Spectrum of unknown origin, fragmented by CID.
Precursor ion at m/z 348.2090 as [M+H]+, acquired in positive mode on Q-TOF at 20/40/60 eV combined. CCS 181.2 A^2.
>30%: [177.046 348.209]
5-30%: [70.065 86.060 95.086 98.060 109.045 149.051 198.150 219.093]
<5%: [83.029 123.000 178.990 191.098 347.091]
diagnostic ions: 109.045 = fluorobenzyl
formula: C19H26FN3O2
groups: alcohol, tertiary amine, benzene ring, aryl fluoride
smiles: Cc1ccc(-c2noc(CCCN3CCCC(CO)CC3)n2)cc1F
